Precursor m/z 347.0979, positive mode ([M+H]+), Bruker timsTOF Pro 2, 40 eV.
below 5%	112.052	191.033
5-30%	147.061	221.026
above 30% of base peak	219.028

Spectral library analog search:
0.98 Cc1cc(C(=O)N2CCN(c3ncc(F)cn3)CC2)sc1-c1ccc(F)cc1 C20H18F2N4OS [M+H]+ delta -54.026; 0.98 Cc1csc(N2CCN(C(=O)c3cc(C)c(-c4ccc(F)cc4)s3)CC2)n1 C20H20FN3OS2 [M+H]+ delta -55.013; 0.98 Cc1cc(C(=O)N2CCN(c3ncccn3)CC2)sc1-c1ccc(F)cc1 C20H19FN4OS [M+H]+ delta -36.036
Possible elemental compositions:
C11H18F4N4S2 (-0.8 ppm), C14H9F3N8 (+1.1 ppm), C16H15FN4O2S (+1.9 ppm), C17H16FN2O3P (+6.8 ppm); 103 CHNOPSFCl formulas within 10 ppm
Give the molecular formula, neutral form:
C16H15FN4O2S
What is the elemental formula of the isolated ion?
C16H16FN4O2S+
Suggested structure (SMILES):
Cc1sc(C(=O)NCCc2n[nH]c(=O)[nH]2)cc1-c1ccc(F)cc1
